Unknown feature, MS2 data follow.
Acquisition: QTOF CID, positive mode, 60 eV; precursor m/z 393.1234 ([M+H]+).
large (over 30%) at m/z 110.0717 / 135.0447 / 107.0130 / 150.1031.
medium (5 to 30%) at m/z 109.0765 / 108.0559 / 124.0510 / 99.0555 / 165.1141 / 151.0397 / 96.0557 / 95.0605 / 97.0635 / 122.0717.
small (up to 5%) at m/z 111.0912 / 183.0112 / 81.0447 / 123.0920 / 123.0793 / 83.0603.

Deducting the [M+H]+ adduct from the precursor gives 393.1234 - 1.0073 = 392.1161 Da.
Against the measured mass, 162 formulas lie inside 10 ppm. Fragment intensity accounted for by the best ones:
C15H14F2N8O3 +1.1 ppm, 100%
C11H19F3N4O8 +1.6 ppm, 100%
C18H16N8OS -1.7 ppm, 100%
C17H20N4O5S +1.7 ppm, 100%
The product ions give C17H20N4O5S and C15H14F2N8O3 the same support; formula: C17H20N4O5S (+1.7 ppm, RDBE 10).
Can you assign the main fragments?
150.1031 C8H12N3+, loss of C9H9NO5S
135.0447 C8H7O2+, loss of C9H14N4O3S
110.0717 C5H8N3+, loss of C12H13NO5S
109.0765 C6H9N2+, loss of C11H12N2O5S
107.0130 C6H3O2+, loss of C11H18N4O3S
Cleavage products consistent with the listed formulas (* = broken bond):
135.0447 *c1ccc2c(c1)OCCO2
110.0717 *CN(*)c1ccnn1C
It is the C17H20N4O5S compound drawn as C1CC(NS(=O)(=O)c2ccc3c(c2)OCCO3)C(=O)N(c2ccnn2C)C1.
